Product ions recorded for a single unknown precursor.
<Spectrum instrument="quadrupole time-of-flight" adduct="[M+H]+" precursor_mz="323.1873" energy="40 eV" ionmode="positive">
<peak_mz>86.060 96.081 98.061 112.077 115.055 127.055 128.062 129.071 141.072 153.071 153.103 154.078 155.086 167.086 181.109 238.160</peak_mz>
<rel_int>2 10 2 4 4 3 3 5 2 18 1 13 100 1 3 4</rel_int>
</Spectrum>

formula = C19H22N4O
smiles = OC1(Cn2ccnn2)CCN(CCc2ccc3ccccc3c2)C1
